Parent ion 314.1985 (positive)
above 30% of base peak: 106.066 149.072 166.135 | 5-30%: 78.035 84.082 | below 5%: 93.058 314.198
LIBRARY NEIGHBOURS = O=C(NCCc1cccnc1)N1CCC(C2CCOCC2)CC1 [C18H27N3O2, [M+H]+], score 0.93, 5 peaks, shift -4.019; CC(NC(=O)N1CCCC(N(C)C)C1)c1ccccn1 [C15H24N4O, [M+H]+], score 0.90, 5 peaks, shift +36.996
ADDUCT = [M+H]+
FORMULA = C17H23N5O
SMILES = Cc1cnn(C2CCN(C(=O)NCCc3ccccn3)CC2)c1
INSTRUMENT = Bruker timsTOF Pro 2
COLLISION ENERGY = 20/40/60 eV combined
CCS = 179.1
